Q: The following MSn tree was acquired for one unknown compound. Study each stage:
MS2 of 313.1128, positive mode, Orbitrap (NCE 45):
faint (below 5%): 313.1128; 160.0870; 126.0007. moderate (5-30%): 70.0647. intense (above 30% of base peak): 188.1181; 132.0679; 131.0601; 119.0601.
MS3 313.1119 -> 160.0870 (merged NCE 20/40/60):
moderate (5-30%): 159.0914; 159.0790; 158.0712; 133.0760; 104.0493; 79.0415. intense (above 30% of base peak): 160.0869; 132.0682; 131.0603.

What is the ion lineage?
C16H17N4OS+ -(C7H7NOS)-> C9H10N3+
In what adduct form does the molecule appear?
[M+H]+
So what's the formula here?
C16H16N4OS
Resolved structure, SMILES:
O=C(Nc1cccs1)N(Cc1cnc2ccccn12)C1CC1
